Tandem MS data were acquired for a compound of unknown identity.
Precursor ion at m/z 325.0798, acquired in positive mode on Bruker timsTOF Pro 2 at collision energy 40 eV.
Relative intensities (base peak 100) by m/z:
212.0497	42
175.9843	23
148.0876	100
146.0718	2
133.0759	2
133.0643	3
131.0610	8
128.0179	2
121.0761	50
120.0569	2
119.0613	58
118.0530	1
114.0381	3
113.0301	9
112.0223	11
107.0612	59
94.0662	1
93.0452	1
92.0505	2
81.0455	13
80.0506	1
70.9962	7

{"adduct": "[M+H]+", "formula": "C13H16N4O2S2", "name": "2-{1-[(2,4-dimethyl-1,3-thiazol-5-yl)sulfonyl]pyrrolidin-3-yl}pyrimidine", "smiles": "Cc1nc(C)c(S(=O)(=O)N2CCC(c3ncccn3)C2)s1"}
